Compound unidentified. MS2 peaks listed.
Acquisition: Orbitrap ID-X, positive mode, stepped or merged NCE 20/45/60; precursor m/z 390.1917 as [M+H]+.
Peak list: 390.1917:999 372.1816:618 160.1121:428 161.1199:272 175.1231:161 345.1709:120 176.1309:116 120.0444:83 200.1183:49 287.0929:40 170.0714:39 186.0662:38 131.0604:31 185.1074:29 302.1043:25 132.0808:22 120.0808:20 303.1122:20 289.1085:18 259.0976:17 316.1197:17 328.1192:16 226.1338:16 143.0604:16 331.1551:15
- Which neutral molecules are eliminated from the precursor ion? H2O (water) to 372.1816
- Which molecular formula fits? C22H23N5O2
- Inferred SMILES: O=C(O)c1ccccc1Nc1ccnc(Nc2ccc(N3CCCCC3)cc2)n1
